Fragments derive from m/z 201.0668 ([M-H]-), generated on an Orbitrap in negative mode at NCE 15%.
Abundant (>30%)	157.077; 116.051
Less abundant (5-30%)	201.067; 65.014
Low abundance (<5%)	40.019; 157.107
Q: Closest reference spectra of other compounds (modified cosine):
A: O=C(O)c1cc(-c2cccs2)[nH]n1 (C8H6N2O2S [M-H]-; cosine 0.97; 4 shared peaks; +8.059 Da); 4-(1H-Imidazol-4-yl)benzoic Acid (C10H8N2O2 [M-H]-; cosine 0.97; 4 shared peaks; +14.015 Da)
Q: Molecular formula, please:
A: C11H10N2O2
Q: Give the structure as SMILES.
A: O=C(O)c1cc(Cc2ccccc2)[nH]n1
